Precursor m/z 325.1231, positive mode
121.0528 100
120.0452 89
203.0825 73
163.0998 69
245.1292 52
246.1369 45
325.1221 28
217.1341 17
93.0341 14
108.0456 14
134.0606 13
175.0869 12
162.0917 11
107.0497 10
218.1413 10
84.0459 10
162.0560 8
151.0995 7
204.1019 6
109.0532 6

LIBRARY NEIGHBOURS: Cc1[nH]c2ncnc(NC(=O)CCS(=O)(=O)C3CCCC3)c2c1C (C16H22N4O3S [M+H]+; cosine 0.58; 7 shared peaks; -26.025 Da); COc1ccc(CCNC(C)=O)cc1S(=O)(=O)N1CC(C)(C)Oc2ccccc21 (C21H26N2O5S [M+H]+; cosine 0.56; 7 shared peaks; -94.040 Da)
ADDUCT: [M+H]+
CANDIDATE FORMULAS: C16H16N6S (+0.3 ppm), C7H20Cl2F2N8 (+0.7 ppm), C15H20N2O4S (+4.5 ppm); 58 CHNOPSFCl formulas within 10 ppm
FORMULA: C15H20N2O4S
PRECURSOR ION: C15H21N2O4S+
RDBE: 7
SMILES: c1cc(OCCC)ccc1N(Cc1cc(C)no1)S(C)(=O)=O
INSTRUMENT: Bruker timsTOF Pro 2
COLLISION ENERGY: stepped 20/40/60 eV
